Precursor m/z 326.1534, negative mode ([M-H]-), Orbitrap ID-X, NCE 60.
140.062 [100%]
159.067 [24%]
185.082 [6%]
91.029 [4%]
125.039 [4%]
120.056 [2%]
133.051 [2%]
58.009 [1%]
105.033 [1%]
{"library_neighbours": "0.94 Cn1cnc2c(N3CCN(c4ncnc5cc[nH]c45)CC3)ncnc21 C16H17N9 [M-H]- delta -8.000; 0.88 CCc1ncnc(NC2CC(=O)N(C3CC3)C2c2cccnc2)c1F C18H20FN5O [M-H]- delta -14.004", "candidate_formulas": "C16H18FN7 (-0.3 ppm), C16H26NO4P (+2.2 ppm), C13H27F2N3S2 (-2.4 ppm), C13H19F2N7O (-3.8 ppm), C11H27ClN5O2P (+4.9 ppm); 18 CHNOPSFCl formulas within 5 ppm", "formula": "C16H18FN7", "precursor_ion": "C16H17FN7-", "smiles": "CCc1ncnc(N2CCN(c3ncnc4cc[nH]c34)CC2)c1F"}
